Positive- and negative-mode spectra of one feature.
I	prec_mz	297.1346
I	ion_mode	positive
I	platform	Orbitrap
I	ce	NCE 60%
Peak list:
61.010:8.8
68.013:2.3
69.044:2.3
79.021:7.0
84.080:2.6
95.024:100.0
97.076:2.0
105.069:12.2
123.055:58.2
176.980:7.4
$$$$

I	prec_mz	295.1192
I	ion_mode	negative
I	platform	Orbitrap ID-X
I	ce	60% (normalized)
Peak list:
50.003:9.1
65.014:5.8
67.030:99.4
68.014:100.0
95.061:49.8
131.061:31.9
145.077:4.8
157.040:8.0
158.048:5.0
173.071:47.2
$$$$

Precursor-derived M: 296.1273 from 297.1346 as [M+H]+; 296.1265 from 295.1192 as [M-H]-.
Formula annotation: C16H16N4O2. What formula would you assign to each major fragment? from the [M-H]- precursor, 173.071 C10H9N2O-, 131.061 C8H7N2-, 95.061 C5H7N2-, 68.014 C3H2NO-, 67.030 C3H3N2-. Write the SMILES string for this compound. c1cnc(-c2ccc(C)c(NC(=O)c3cnn(CC)c3)c2)o1.
